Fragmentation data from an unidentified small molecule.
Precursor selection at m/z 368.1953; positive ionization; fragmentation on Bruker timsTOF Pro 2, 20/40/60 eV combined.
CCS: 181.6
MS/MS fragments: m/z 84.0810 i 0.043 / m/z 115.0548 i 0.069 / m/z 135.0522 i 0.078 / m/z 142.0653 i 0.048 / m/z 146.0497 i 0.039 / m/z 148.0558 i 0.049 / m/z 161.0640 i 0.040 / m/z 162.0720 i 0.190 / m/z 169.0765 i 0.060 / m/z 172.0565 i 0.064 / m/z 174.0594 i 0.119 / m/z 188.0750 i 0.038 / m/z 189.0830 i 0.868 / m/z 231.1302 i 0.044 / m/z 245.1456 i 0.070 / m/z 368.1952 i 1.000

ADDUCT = [M+H]+
NEUTRAL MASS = 367.1871
PRECURSOR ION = C19H25F3N3O+
FRAGMENTS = 169.0765 C11H9N2+, 162.0720 C7H10F2NO+, 84.0810 C5H10N+
FORMULA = C19H24F3N3O
RDBE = 8
GROUPS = tertiary amine; benzene ring; pyrazole; aryl fluoride
SMILES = c1ccc(F)c(-n2ncc3c2CC(C)(C)CN(CCOCC(F)F)C3)c1
